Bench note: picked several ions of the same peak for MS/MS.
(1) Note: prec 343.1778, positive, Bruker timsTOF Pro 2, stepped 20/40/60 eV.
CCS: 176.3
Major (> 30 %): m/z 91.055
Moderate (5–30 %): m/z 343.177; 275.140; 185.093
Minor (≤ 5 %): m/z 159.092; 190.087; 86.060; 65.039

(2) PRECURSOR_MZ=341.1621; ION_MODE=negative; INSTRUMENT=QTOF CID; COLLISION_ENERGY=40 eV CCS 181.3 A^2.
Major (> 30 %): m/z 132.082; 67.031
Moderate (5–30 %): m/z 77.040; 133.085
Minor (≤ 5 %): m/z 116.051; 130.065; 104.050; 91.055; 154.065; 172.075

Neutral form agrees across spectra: 342.1705 from 343.1778 as [M+H]+; 342.1694 from 341.1621 as [M-H]-.
- Formula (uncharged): C18H22N4O3
- Formula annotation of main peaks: from the [M-H]- precursor, 132.082 C9H10N-, 116.051 C8H6N-, 77.040 C6H5-, 67.031 C3H3N2-
- What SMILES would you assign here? CC(Cn1cccn1)NC(=O)C1COCC(=O)N1Cc1ccccc1
